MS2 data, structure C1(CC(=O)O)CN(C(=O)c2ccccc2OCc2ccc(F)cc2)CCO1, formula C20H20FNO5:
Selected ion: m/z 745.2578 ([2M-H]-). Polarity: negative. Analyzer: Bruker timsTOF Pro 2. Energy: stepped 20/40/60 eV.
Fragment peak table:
large | 372.125
medium | 227.051 / 245.062
small | 123.025 / 201.072 / 95.030 / 202.087
